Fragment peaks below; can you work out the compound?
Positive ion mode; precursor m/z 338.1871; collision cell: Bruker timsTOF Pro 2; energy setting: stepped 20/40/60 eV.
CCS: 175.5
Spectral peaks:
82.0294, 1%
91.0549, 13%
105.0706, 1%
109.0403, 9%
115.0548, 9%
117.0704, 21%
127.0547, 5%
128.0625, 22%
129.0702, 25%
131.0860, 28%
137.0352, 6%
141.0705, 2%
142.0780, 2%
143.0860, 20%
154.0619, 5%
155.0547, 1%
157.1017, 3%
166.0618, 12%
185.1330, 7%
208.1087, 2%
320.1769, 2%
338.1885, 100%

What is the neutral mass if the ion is [M+H]+? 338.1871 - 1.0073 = 337.1798 Da.
Formula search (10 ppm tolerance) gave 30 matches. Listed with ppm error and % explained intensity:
C17H24FN3O3 -1.0 ppm, 98%
C20H23N3O2 +2.4 ppm, 99%
C15H24ClN7 +4.9 ppm, 86%
C13H20FN9O +6.9 ppm, 86%
C17H27N3O2S -7.6 ppm, 98%
Rather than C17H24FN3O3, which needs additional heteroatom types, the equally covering C20H23N3O2 is selected (+2.4 ppm, RDBE 11).
My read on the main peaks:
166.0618 C7H8N3O2+, loss of C13H16
143.0860 C11H11+, loss of C9H13N3O2
131.0860 C10H11+, loss of C10H13N3O2
129.0702 C10H9+, loss of C10H15N3O2
128.0625 C10H8+, loss of C10H16N3O2
117.0704 C9H9+, loss of C11H15N3O2
115.0548 C9H7+, loss of C11H17N3O2
109.0403 C5H5N2O+, loss of C15H19NO
91.0549 C7H7+, loss of C13H17N3O2; benzyl/tropylium
Observed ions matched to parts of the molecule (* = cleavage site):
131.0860 *C1(*)CCCc2ccccc21
129.0702 *C1(*)CCCc2ccccc21
128.0625 *C1(*)CCCc2ccccc21
117.0704 *CCCc1ccccc1*
In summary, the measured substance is COc1cc(C(=O)N2CCCC3(CCCc4ccccc43)C2)ncn1, of composition C20H23N3O2.
